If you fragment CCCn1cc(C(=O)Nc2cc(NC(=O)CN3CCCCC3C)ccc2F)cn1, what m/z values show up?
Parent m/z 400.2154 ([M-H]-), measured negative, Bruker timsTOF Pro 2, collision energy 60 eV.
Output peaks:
92.025 (10), 92.027 (10), 125.052 (85), 151.031 (9), 170.036 (100), 198.030 (70), 198.053 (77), 198.063 (10), 241.110 (21), 267.086 (8), 281.102 (7), 310.144 (12)
